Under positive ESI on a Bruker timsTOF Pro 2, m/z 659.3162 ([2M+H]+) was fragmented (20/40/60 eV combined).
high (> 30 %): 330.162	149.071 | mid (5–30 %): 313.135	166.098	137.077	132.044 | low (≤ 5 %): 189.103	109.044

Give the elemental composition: C18H20FN3O2. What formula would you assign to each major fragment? 313.135 C18H18FN2O2+, 149.071 C8H9N2O+, 137.077 C9H10F+, 132.044 C8H6NO+. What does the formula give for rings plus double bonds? 10. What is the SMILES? CC(C)(C(=O)NCc1cccc(NC(N)=O)c1)c1ccccc1F.
